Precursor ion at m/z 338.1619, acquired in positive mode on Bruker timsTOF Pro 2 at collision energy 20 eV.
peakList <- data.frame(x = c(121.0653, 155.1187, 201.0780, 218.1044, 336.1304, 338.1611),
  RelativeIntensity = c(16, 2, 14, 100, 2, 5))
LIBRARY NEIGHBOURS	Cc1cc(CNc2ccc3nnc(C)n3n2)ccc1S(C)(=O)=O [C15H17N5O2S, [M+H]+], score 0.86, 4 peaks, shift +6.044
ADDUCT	[M+H]+
CANDIDATE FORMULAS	C18H19N5O2 (+2.2 ppm), C10H20F5N5O2 (+2.7 ppm), C18H27NOS2 (+3.6 ppm), C15H23N5O2S (-7.8 ppm); 37 CHNOPSFCl formulas within 10 ppm
FORMULA	C18H19N5O2
SMILES	CC(NC(=O)Nc1ccn(Cc2ccccn2)n1)c1cccc(O)c1
